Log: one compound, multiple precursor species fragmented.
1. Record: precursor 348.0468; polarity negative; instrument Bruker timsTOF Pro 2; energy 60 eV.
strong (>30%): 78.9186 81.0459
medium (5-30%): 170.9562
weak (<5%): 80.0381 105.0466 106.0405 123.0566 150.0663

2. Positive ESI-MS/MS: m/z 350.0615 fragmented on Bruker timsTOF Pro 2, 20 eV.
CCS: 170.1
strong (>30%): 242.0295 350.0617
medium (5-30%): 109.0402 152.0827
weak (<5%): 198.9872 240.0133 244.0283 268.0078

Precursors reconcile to 349.0541 from 348.0468 as [M-H]-, 349.0542 from 350.0615 as [M+H]+.
formula	C14H16BrN5O
fragments	from the [M-H]- precursor, 170.9562 C5H4BrN2-; 81.0459 C4H5N2-; 80.0381 C4H4N2-; 78.9186 Br-
smiles	N1(C(=O)c2c[nH]c(C)n2)CCN(c2ccc(Br)cn2)CC1
